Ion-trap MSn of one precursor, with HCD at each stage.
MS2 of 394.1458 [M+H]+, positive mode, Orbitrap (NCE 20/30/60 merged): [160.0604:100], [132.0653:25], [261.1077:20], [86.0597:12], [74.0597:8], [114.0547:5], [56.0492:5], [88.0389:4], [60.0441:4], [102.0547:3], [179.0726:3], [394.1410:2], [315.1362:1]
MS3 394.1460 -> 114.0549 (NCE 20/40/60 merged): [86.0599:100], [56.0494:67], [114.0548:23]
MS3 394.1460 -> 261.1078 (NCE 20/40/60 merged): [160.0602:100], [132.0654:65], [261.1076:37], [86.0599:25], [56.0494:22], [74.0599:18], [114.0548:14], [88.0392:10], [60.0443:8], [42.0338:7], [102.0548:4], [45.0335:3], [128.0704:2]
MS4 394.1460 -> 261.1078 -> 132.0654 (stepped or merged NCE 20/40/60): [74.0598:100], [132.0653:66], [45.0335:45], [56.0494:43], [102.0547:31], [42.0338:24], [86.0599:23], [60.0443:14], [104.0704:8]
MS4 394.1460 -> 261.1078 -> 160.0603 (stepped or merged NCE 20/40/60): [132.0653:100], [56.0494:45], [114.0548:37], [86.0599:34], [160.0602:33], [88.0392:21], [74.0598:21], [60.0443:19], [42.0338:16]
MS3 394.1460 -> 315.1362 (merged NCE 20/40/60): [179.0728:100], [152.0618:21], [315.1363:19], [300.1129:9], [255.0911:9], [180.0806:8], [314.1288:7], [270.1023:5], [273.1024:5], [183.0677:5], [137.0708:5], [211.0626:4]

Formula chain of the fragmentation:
C14H24N3O10+ -(C9H16N2O8)-> C5H8NO2+
C14H24N3O10+ -(C4H7NO4)-> C10H17N2O6+ -(C5H7NO3)-> C5H10NO3+
C14H24N3O10+ -(C4H7NO4)-> C10H17N2O6+ -(C4H7NO2)-> C6H10NO4+
FORMULA	C14H23N3O10
NAME	Pentetic acid
SMILES	O=C(O)CN(CCN(CC(=O)O)CC(=O)O)CCN(CC(=O)O)CC(=O)O
